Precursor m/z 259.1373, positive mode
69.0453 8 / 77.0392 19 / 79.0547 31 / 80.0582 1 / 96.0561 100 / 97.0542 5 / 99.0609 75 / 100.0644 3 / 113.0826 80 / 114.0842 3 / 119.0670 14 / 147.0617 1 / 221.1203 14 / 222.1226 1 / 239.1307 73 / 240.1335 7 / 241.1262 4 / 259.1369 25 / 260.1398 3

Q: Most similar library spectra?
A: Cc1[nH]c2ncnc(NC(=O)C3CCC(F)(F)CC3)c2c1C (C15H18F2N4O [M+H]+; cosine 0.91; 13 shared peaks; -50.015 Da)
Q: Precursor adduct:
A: [M+H]+
Q: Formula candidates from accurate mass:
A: C11H16F2N4O (+3.1 ppm), C11H19FN4S (-5.5 ppm), C8H20F2N4OS (-9.9 ppm); 10 CHNOPSFCl formulas within 10 ppm
Q: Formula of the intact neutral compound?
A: C11H16F2N4O
Q: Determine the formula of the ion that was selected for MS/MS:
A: C11H17F2N4O+
Q: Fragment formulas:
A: 239.1307 C11H16FN4O+; 113.0826 C4H9N4+; 99.0609 C6H8F+; 96.0561 C4H6N3+; 79.0547 C6H7+
Q: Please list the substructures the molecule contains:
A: amide
Q: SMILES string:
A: Cn1cnc(CNC(=O)C2CCC(F)(F)CC2)n1
Q: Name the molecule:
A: 4,4-difluoro-N-[(1-methyl-1H-1,2,4-triazol-3-yl)methyl]cyclohexane-1-carboxamide
Q: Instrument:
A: Bruker timsTOF Pro 2
Q: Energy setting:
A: stepped 20/40/60 eV
Q: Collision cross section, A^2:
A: 160.9
